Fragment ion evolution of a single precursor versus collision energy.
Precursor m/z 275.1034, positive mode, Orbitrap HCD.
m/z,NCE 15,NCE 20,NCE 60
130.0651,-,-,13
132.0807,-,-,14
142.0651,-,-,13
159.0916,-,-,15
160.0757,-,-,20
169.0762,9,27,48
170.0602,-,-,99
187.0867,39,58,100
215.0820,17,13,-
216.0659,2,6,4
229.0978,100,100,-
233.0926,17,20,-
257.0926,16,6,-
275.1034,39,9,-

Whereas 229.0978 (C13H13N2O2+) is the most intense fragment under gentle conditions, 187.0867 (C11H11N2O+) prevails under harsh ones.
{"adduct": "[M+H]+", "formula": "C14H14N2O4", "class": "Carboxylic acids and derivatives / Amino acids, peptides, and analogues", "smiles": "CC(=O)NC(Cc1c[nH]c2ccccc(=O)c12)C(=O)O"}
